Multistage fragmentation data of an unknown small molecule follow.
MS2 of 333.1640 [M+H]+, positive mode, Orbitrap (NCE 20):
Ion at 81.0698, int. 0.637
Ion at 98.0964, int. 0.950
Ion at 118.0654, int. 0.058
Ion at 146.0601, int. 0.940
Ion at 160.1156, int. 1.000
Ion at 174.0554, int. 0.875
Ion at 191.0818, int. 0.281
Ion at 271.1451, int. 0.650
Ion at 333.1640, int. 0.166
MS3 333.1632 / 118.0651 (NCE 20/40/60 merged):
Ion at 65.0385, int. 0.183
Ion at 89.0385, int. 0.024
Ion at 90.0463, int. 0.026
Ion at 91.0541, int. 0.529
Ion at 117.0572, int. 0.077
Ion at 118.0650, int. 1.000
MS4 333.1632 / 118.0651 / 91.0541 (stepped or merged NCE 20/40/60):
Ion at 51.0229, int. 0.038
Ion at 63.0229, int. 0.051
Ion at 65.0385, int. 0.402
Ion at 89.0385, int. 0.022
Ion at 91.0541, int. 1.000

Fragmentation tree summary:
C18H25N2O2S+, minus C10H17NO2S gives C8H8N+, minus CHN gives C7H7+
Formula	C18H24N2O2S
Smiles	CCSC1CCCCN(C(=O)CN2C(=O)Cc3ccccc32)C1
